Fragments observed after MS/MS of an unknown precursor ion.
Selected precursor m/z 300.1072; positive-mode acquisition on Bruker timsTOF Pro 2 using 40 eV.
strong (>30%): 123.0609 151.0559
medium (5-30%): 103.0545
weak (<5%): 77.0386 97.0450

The [M+H]+ assignment implies a neutral mass of 300.1072 - 1.0073 = 299.0999 Da.
Accurate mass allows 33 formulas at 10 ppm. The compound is C14H18FNO3S (+2.6 ppm, 6 rings plus double bonds).
Breaking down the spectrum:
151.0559 C9H8FO+, loss of C5H11NO2S
123.0609 C8H8F+, loss of C6H11NO3S
103.0545 C8H7+, loss of C6H12FNO3S
77.0386 C6H5+, loss of C8H14FNO3S; phenyl
Give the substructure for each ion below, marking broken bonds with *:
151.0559 *C(=O)c1cc(C)c(F)c(C)c1
123.0609 *c1cc(C)c(F)c(C)c1
103.0545 *c1cc(C)c(*)c(C)c1
Taken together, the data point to Cc1cc(C(=O)NCC2(S(C)(=O)=O)CC2)cc(C)c1F (C14H18FNO3S).
